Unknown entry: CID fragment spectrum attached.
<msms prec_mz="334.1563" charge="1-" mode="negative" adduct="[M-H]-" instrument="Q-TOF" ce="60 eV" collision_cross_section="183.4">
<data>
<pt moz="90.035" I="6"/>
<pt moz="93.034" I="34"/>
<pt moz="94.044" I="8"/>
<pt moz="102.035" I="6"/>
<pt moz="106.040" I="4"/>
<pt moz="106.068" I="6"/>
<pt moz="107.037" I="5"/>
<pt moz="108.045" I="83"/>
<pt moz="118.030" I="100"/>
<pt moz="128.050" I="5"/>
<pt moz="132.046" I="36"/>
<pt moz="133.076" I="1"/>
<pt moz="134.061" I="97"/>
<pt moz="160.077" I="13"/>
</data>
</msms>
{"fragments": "134.061 C8H8NO-, 118.030 C7H4NO-, 108.045 C6H6NO-", "formula": "C20H21N3O2", "name": "2-[4-(1-methyl-1H-indole-3-carbonyl)piperazin-1-yl]phenol", "smiles": "N1(c2ccccc2O)CCN(C(=O)c2cn(C)c3ccccc23)CC1"}
